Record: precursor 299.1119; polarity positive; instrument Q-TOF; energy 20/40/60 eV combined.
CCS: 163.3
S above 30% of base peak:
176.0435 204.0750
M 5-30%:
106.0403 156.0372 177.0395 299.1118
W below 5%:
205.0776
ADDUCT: [M+H]+
FORMULA: C13H13F3N4O
SMILES: c1cn(CC(F)(F)F)nc1C(=O)N(CC)c1ccncc1
